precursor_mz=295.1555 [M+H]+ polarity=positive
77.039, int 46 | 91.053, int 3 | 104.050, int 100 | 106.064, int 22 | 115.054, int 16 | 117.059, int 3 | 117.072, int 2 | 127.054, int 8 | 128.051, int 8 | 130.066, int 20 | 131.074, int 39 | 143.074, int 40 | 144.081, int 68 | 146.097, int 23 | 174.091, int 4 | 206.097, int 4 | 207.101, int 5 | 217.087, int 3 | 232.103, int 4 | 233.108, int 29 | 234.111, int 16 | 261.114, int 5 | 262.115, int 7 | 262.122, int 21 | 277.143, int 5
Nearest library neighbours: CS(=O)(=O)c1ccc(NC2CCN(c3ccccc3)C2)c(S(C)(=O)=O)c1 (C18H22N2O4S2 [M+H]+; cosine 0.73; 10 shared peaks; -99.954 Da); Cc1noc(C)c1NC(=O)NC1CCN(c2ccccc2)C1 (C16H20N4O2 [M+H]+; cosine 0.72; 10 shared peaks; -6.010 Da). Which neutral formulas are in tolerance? C17H18N4O (+0.6 ppm), C15H23N2O2P (-5.1 ppm), C11H23ClN4O3 (+8.0 ppm); 21 CHNOPSFCl formulas within 10 ppm. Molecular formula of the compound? C17H18N4O. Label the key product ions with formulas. 131.074 C9H9N+, 104.050 C7H6N+, 77.039 C6H5+. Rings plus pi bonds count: 11. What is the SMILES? CC(Nc1cccc(CO)c1)c1cn(-c2ccccc2)nn1. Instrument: Bruker timsTOF Pro 2. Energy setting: 40 eV. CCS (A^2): 173.3.
